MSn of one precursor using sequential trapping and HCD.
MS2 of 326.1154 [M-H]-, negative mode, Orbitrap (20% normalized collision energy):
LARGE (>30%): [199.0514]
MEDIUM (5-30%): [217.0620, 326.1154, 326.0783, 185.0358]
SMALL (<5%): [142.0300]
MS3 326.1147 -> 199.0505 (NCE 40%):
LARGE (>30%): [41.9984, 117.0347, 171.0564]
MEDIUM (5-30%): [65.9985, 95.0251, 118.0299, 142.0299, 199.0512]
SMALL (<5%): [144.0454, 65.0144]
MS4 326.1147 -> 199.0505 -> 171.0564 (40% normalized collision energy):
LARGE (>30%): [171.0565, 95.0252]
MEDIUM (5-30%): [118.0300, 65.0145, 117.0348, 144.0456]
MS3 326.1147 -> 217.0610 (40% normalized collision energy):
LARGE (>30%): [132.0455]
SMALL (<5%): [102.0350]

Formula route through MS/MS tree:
C17H16N3O4- -(C6H9NO2)-> C11H7N2O2- -(CO)-> C10H7N2O-
1. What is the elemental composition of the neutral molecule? C17H17N3O4
2. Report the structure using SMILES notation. O=C(Cn1cnc2c(oc3ccccc32)c1=O)NC1CCOCC1
